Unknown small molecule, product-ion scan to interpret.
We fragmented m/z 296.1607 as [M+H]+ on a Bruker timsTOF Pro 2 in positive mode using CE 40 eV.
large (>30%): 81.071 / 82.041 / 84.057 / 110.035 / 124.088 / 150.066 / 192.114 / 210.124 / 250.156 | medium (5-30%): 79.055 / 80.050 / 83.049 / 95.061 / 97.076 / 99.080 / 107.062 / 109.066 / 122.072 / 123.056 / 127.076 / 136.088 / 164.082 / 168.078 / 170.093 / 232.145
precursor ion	C14H22N3O4+
fragments	250.156 C13H20N3O2+; 210.124 C10H16N3O2+; 192.114 C10H14N3O+; 124.088 C6H10N3+; 110.035 C4H4N3O+; 84.057 C3H6N3+; 82.041 C3H4N3+; 81.071 C6H9+
neutral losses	CH2O2 (formic acid (or H2O + CO)) to 250.156
formula	C14H21N3O4
groups	carboxylic acid, amide, pyrazole
smiles	CC1CC(C(=O)Nc2cnn(C(C)(C)C(=O)O)c2)CCO1
